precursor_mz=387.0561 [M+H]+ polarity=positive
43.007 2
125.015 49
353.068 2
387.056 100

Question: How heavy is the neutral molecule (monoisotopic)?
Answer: 386.0492
Question: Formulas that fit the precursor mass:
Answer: C19H15ClN2O3S (-1.0 ppm), C18H4F2N8O (+3.1 ppm), C12H6N10O6 (+4.3 ppm), C8H18Cl2F2N6O3S (-4.7 ppm); 108 CHNOPSFCl formulas within 5 ppm
Question: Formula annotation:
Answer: C19H15ClN2O3S
Question: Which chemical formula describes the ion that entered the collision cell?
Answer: C19H16ClN2O3S+
Question: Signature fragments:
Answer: 125.015 = chlorobenzyl
Question: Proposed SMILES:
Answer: O=c1c(SCc2cccc(Cl)c2)nccn1-c1ccc2c(c1)OCCO2
Question: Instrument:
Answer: Orbitrap ID-X
Question: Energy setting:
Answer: 20% (normalized)
